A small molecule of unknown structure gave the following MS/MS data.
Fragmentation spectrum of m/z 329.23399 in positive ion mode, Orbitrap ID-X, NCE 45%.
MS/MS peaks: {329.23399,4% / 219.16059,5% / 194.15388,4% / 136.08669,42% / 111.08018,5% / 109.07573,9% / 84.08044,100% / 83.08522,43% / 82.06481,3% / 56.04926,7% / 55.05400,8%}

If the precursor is [M+H]+, then M = 329.23399 - 1.0073 = 328.2267 Da.
How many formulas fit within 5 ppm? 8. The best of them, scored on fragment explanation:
C19H28N4O +1.2 ppm, 100%
C16H29FN4O2 -2.3 ppm, 98%
C9H26F2N10O +2.4 ppm, 74%
C17H33N2O2P -3.8 ppm, 82%
C18H33ClN2O -4.4 ppm, 79%
Top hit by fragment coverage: C19H28N4O [+1.2 ppm, RDBE 8]
Formulas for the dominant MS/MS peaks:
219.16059 C12H19N4+, loss of C7H10O
136.08669 C7H10N3+, loss of C12H19NO
111.08018 C7H11O+, loss of C12H18N4
84.08044 C5H10N+, loss of C14H19N3O; tetrahydropyridinium (piperidine type)
83.08522 C6H11+, loss of C13H18N4O
56.04926 C3H6N+, loss of C16H23N3O
55.05400 C4H7+, loss of C15H22N4O
Here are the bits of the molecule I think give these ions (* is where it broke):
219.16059 *N1CCC(N(c2ccncn2)C2CC2)CC1
136.08669 *N(c1ccncn1)C1CC1
111.08018 *C(=O)C1CCCCC1
84.08044 *C1CCN(*)CC1
Note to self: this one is O=C(C1CCCCC1)N1CCC(N(c2ccncn2)C2CC2)CC1, C19H28N4O.
